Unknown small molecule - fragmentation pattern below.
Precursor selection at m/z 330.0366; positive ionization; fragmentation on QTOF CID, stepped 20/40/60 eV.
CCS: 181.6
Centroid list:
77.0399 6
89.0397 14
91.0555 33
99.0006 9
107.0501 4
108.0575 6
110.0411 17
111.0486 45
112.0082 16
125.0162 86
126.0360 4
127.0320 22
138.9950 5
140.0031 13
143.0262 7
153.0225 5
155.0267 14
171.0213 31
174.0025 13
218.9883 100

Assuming [M+H]+, subtracting the adduct gives 330.0366 - 1.0073 = 329.0293 Da for the neutral.
Filtering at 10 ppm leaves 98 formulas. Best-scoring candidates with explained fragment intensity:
C15H11N3O2S2 +0.2 ppm, 100%
C11H8FN3O8 -0.7 ppm, 100%
C14H13ClFNO3S +1.4 ppm, 100%
C14H13ClFNO3S and C15H11N3O2S2 explain the fragments about equally well. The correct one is C14H13ClFNO3S (+1.4 ppm, RDBE 8).
Annotated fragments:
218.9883 C8H8ClO3S+, loss of C6H6FN
174.0025 C6H5FNO2S+, loss of C8H9ClO
143.0262 C7H8ClO+, loss of C7H6FNO2S
138.9950 C7H4ClO+, loss of C7H10FNO2S
110.0411 C6H5FN+, loss of C8H9ClO3S
Likely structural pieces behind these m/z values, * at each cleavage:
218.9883 *S(=O)(=O)c1cc(Cl)c(C)cc1OC
174.0025 *S(=O)(=O)Nc1ccccc1F
110.0411 *Nc1ccccc1F
It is 5-chloro-N-(2-fluorophenyl)-2-methoxy-4-methylbenzene-1-sulfonamide, C14H13ClFNO3S; SMILES string COc1cc(C)c(Cl)cc1S(=O)(=O)Nc1ccccc1F.
